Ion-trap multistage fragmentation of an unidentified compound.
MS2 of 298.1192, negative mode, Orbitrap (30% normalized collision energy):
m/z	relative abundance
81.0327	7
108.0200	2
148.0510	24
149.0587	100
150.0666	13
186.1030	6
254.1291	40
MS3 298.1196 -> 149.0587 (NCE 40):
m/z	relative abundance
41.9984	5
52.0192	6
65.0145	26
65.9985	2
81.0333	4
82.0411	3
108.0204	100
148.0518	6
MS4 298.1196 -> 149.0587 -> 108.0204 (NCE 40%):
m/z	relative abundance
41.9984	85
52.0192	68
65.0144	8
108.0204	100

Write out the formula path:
C16H16N3O3- -(C9H9O2)-> C7H7N3O- -(C3H5)-> C4H2N3O-
Adduct	[M-H]-
Formula	C16H17N3O3
Smiles	CC(c1ccccc1)n1ccc(NC(=O)C2(C(=O)O)CC2)n1
